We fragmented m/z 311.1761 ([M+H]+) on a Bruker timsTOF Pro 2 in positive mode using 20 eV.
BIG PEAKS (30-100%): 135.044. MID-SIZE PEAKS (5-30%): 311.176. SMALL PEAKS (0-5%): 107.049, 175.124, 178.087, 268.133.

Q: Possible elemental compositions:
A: C19H22N2O2 (+2.2 ppm), C12H19FN8O (+7.2 ppm), C15H28ClFO3 (-7.3 ppm), C13H27ClN2O4 (+9.3 ppm), C12H27N2O5P (+9.9 ppm); 25 CHNOPSFCl formulas within 10 ppm
Q: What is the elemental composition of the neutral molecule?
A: C19H22N2O2
Q: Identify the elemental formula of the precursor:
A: C19H23N2O2+
Q: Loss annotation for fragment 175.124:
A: C8H8O2
Q: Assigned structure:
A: Cc1cccc(N2CCN(C(=O)c3ccc(C)c(O)c3)CC2)c1
